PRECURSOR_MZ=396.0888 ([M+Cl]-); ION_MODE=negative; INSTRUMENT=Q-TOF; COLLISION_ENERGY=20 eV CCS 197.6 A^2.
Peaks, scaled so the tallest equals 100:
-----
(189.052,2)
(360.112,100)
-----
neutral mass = 361.1193
candidate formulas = C18H20ClN3O3 (+0.2 ppm), C11H20ClN9OS (-1.7 ppm), C14H21FN3O5P (-2.5 ppm), C11H17ClFN9O2 (+4.5 ppm), C13H17F6N3O2 (-8.6 ppm); 86 CHNOPSFCl formulas within 10 ppm
formula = C18H20ClN3O3
fragments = 360.112 C18H19ClN3O3-
neutral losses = ClH (hydrogen chloride) to 360.112
smiles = O=C(Nc1cc(-c2ccc(Cl)cc2)nn1CCO)C1CC2CCC1O2
